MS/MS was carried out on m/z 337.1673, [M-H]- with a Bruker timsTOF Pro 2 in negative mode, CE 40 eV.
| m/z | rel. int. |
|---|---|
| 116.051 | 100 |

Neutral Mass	338.1743
Formula	C19H22N4O2
Smiles	C1CCC(CNC(=O)c2ccc(C#N)cc2C)C(c2cnn(C)c2)O1
Name	4-cyano-2-methyl-N-{[(2R,3S)-2-(1-methyl-1H-pyrazol-4-yl)oxan-3-yl]methyl}benzamide
